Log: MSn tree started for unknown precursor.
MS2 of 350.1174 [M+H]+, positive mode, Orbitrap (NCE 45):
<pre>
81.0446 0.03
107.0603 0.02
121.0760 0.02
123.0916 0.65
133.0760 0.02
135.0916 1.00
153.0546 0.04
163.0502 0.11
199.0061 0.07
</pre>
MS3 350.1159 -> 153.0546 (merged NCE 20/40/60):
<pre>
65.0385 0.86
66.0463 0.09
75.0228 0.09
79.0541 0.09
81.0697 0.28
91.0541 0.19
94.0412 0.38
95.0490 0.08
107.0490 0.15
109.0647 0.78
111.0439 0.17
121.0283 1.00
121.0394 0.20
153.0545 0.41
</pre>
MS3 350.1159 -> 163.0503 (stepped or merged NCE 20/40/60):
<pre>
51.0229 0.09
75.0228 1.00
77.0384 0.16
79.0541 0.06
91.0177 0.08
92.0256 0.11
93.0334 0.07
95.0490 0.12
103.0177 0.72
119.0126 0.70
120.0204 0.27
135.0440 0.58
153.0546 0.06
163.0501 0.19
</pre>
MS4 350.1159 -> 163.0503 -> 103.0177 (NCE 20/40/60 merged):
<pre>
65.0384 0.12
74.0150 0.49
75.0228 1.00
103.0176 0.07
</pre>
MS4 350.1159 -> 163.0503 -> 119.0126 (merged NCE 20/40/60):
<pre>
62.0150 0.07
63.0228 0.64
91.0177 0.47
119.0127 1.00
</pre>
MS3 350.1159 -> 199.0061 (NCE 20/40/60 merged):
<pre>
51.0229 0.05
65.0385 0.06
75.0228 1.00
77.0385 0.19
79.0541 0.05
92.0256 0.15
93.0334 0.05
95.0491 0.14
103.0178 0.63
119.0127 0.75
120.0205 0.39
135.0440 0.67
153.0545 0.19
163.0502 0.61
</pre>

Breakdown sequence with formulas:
C16H20N3O4S+ -(C8H13N3)-> C8H7O4S+
{"formula": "C16H19N3O4S", "smiles": "COC(=O)c1ccc(S(=O)(=O)NCc2cnn3c2CCCC3)cc1"}
